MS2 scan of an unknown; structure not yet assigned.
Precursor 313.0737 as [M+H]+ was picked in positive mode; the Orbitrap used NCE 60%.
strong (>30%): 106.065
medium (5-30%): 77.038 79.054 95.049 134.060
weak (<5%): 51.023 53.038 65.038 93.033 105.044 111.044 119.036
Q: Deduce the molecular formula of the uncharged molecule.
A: C17H13ClN2O2
Q: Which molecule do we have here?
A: 7-chloro-4-quinolinyl methyl(phenyl)carbamate
Q: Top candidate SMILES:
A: CN(C(=O)Oc1ccnc2cc(Cl)ccc12)c1ccccc1
